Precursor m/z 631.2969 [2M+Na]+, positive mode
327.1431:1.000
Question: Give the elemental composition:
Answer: C15H20N4O3
Question: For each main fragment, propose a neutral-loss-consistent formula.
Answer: 327.1431 C15H20N4NaO3+
Question: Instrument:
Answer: Bruker timsTOF Pro 2
Question: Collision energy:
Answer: 20 eV
Question: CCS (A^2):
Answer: 244.1
